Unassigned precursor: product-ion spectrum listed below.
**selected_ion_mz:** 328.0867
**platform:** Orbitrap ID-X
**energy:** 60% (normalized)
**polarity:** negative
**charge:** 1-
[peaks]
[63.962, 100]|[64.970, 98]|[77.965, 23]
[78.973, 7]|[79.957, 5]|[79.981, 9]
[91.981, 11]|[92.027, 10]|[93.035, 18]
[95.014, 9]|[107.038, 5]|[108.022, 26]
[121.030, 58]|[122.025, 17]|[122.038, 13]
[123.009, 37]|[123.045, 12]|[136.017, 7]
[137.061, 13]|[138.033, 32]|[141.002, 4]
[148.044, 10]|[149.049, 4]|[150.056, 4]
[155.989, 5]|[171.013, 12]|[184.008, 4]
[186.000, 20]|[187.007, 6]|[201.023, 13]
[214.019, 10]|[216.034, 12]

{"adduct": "[M-H]-", "formula": "C14H19NO6S", "smiles": "COc1ccc(S(=O)(=O)N2CCC(C(=O)O)CC2)c(OC)c1"}
